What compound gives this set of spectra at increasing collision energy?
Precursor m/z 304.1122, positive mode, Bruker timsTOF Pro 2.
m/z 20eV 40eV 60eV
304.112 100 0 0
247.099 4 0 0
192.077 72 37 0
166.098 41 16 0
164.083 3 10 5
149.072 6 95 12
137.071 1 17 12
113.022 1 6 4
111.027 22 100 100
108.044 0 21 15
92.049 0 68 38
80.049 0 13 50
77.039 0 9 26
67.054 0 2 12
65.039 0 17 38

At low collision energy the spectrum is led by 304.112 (C15H18N3O2S+); at high energy, 111.027 (C6H7S+) takes over.
ADDUCT	[M+H]+
FRAGMENTS	192.077 C9H10N3O2+, 166.098 C8H12N3O+, 149.072 C8H9N2O+, 137.071 C7H9N2O+, 111.027 C6H7S+, 108.044 C6H6NO+, 92.049 C6H6N+, 80.049 C5H6N+
FORMULA	C15H17N3O2S
SMILES	CC(C(=O)N1CCc2c(ncn(C)c2=O)C1)c1cccs1
